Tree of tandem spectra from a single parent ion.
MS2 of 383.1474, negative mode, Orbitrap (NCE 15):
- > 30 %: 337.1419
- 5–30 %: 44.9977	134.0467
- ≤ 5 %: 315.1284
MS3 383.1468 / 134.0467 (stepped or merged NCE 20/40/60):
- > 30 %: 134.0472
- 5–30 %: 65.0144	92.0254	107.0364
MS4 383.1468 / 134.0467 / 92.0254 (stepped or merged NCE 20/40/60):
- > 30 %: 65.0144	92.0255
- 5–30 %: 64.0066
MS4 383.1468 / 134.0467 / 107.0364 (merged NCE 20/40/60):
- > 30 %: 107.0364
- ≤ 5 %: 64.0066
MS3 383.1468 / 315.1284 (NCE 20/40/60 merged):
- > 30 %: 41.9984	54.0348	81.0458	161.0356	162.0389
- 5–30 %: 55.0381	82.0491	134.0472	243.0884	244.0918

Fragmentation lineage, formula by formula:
C18H19N6O4-, minus C13H15NO4 gives C5H4N5-, minus CH2N2 gives C4H2N3-
C18H19N6O4-, minus C13H15NO4 gives C5H4N5-, minus CHN gives C4H3N4-
Adduct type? [M+HCOO]-. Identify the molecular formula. C17H18N6O2. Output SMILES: Nc1ncnc2c1ncn2CCC(=O)NC1COc2ccccc2C1.
